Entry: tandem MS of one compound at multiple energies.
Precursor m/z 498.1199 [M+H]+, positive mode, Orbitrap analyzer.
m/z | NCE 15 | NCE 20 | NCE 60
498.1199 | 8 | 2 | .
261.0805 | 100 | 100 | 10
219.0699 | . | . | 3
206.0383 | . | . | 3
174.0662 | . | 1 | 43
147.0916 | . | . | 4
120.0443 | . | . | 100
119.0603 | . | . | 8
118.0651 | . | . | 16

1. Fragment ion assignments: 261.0805 C12H13N4OS+
2. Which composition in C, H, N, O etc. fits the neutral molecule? C22H23N7OS3
3. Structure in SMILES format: CCn1c(SCC(=O)Nc2nnc(SCc3cccc(C)c3)s2)nnc1-c1ccc(N)cc1
